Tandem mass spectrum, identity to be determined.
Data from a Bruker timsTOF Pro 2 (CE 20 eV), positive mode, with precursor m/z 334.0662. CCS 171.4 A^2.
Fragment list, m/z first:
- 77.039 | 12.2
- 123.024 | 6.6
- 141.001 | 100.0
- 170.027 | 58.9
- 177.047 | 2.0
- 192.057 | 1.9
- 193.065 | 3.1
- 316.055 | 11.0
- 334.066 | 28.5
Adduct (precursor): [M+H]+. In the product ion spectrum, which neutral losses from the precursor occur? H2O (water) to 316.055. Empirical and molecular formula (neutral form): C15H12FN3O3S. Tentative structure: O=S(=O)(NCc1noc(-c2cccc(F)c2)n1)c1ccccc1.
